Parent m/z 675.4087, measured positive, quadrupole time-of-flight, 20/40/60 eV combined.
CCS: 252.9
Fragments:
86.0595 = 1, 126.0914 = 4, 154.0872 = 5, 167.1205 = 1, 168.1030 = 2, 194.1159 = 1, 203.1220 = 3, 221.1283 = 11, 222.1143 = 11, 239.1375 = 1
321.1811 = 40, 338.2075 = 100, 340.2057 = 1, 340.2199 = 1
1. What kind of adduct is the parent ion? [2M+H]+
2. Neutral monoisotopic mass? 337.2002
3. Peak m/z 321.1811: C17H25N2O4+
4. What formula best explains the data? C17H27N3O4
5. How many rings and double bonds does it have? 6
6. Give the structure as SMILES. NC(=O)C1CCCC(C(=O)NCC2(O)CN(C(=O)C3CCC3)C2)C1
